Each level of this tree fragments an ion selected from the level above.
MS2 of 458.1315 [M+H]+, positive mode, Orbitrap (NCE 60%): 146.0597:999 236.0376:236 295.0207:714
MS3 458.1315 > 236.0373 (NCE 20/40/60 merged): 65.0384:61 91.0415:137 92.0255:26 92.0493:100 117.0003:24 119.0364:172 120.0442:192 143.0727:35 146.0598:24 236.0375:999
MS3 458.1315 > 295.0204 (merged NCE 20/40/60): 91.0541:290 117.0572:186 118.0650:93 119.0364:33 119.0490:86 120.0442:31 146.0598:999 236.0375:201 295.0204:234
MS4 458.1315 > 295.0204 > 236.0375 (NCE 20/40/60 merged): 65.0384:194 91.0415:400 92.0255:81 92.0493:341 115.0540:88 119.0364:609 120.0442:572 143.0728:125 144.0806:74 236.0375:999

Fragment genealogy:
C21H24N5O3S2+ -(C9H13N3)-> C12H11N2O3S2+ -(CHNS)-> C11H10NO3S+
Top-ranked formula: C21H23N5O3S2
Q: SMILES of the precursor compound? c1cc(NC2=NC3CS(=O)(=O)CC3S2)ccc1C(=O)N1CCN(c2ccccn2)CC1
